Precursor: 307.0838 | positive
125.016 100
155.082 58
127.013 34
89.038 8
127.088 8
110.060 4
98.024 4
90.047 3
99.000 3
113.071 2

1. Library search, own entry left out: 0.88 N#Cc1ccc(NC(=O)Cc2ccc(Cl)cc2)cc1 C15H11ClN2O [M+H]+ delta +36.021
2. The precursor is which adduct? [M+H]+
3. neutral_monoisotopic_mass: 306.0771
4. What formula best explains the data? C15H15ClN2O3
5. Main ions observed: 155.082 C7H11N2O2+, 125.016 C7H6Cl+, 89.038 C7H5+
6. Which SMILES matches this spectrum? O=C1CC(N(C(=O)Cc2ccccc2Cl)C2CC2)C(=O)N1
7. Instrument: Bruker timsTOF Pro 2
8. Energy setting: stepped 20/40/60 eV
9. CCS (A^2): 165.7
